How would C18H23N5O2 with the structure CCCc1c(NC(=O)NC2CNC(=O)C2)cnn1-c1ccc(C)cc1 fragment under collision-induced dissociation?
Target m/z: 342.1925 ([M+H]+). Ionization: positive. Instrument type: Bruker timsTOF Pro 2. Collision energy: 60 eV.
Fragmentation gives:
strong (above 30% of base peak) at m/z 213.091	200.083	184.091	160.113	158.087	157.077	118.066	91.055.
CCS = 190.3
